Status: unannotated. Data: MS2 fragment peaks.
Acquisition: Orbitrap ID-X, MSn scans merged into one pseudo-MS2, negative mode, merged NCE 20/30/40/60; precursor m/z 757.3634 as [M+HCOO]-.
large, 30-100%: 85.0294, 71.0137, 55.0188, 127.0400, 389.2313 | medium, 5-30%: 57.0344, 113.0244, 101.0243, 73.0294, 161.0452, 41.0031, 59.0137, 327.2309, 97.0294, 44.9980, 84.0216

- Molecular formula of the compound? C36H56O14
- Structure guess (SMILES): COC1C(O)C(OC2CC(O)C3(C)C(CCC4C3CCC3(C)C(C5=CC(=O)OC5)CCC43O)C2)OC(C)C1OC1OC(CO)C(O)C(O)C1O
- Exam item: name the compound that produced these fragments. Acobioside a
- Where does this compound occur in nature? Acokanthera oblongifolia
